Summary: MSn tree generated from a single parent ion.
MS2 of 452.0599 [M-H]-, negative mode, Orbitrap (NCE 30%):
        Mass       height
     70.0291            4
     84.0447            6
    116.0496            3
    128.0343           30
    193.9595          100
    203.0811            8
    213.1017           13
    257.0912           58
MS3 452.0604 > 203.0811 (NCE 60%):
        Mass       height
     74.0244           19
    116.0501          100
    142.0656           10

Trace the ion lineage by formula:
C22H19BrN3O3- -(C11H8BrNO)-> C11H11N2O2-
- Which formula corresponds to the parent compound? C22H20BrN3O3
- Compound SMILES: O=C(CCn1ccc2ccc(Br)cc21)NC(Cc1c[nH]c2ccccc12)C(=O)O
